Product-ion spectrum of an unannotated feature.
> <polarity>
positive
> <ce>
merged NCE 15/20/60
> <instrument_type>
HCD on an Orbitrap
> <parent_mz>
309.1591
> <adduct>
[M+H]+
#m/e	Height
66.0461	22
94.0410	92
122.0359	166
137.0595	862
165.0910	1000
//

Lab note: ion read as [M+H]+, so M = 309.1591 - 1.0073 = 308.1518 Da.
5 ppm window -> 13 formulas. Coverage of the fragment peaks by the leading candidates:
C9H18F2N8O2 -0.8 ppm, 100%
C19H20N2O2 -2.1 ppm, 100%
C10H22FN6O2P -2.5 ppm, 100%
C11H22ClFN6O -3.1 ppm, 100%
C12H20N8S -4.3 ppm, 88%
Fragment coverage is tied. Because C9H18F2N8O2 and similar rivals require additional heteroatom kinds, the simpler C19H20N2O2 is chosen (-2.1 ppm; RDBE 11).
Key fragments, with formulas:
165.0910 C10H13O2+, loss of C9H8N2
137.0595 C8H9O2+, loss of C11H12N2
122.0359 C7H6O2+, loss of C12H15N2
94.0410 C6H6O+, loss of C13H15N2O
Substructure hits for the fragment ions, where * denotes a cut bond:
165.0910 *Cc1ccc(OCC)c(OC)c1
122.0359 *Oc1ccc(*)cc1OC
The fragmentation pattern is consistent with CCOc1ccc(CNc2cccc3cccnc23)cc1OC, formula C19H20N2O2.
